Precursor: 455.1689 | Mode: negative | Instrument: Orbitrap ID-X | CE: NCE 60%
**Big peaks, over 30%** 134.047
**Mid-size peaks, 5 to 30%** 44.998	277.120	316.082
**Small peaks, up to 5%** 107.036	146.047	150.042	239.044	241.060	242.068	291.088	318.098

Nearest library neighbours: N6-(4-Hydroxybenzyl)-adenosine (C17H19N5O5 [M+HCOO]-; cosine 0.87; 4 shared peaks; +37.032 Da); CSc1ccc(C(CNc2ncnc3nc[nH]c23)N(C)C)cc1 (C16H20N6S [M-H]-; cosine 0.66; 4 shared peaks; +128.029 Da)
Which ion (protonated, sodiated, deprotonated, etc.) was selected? [M+HCOO]-
Neutral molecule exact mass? 410.1703
Chemical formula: C20H22N6O4
Give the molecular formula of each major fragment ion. 134.047 C5H4N5-
Neutral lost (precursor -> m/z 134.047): C16H19NO6
Characteristic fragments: 134.047 = deprotonated adenine
Deduced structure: OCC1OC(n2cnc3c(NCCc4c[nH]c5ccccc45)ncnc32)C(O)C1O
Which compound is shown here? A2AR-agonist-1
